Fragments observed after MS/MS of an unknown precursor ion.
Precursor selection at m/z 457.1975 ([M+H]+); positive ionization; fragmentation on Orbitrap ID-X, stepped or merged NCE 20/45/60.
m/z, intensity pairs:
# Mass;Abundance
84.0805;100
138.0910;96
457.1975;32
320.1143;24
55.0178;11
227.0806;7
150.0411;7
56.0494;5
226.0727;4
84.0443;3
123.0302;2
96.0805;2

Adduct [M+H]+ -> M = 457.1975 - 1.0073 = 456.1902 Da
Exam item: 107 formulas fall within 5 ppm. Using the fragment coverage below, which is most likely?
C21H28F3N4O2P +0.1 ppm, 100%
C20H25ClN10O +0.2 ppm, 100%
C19H25N10O2P +0.6 ppm, 100%
C25H32N2O2S2 -0.7 ppm, 100%
C25H24N6O3 -1.7 ppm, 100%
Parsimony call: C25H24N6O3 (-1.7 ppm, RDBE 17) beats C20H25ClN10O, which covers the fragments equally but needs more heteroatom kinds.
Major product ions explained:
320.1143 C17H14N5O2+, loss of C8H11NO
226.0727 C11H8N5O+, loss of C14H17NO2
150.0411 C5H4N5O+, loss of C20H21NO2
138.0910 C8H12NO+, loss of C17H13N5O2
84.0805 C5H10N+, loss of C20H15N5O3; tetrahydropyridinium (piperidine type)
56.0494 C3H6N+, loss of C22H19N5O3
55.0178 C3H3O+, loss of C22H22N6O2
Assign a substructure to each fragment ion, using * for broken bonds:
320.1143 *n1c(=O)n(-c2ccc(Oc3ccccc3)cc2)c2c(N)ncnc21
226.0727 *c1ccc(-n2c(=O)n(*)c3ncnc(N)c32)cc1
150.0411 *n1c(=O)n(*)c2c(N)ncnc21
138.0910 *C1CCCN(C(=O)C=C)C1
With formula C25H24N6O3, the structure that explains the spectrum is C=CC(=O)N1CCCC(n2c(=O)n(-c3ccc(Oc4ccccc4)cc3)c3c(N)ncnc32)C1.
